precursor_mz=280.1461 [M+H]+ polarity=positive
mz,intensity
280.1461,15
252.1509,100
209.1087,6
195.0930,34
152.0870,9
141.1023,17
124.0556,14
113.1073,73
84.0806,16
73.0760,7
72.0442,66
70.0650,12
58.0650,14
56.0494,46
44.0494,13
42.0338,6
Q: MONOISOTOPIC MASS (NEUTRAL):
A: 279.1383
Q: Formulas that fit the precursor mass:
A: C7H18FN9S (-0.6 ppm), C14H18FN3O2 (+1.9 ppm), C11H19F2N3O3 (-2.2 ppm); 8 CHNOPSFCl formulas within 5 ppm
Q: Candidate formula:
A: C14H18FN3O2
Q: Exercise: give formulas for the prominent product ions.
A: 252.1509 C13H19FN3O+, 113.1073 C6H13N2+, 72.0442 C3H6NO+
Q: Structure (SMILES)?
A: CCC1C(=O)NCCN1CC(=O)Nc1cccc(F)c1
Q: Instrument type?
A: Orbitrap ID-X, MSn scans merged into one pseudo-MS2
Q: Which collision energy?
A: merged NCE 15/20/40/60
